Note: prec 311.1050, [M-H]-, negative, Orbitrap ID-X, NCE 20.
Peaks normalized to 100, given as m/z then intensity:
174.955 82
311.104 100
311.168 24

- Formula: C18H12N6
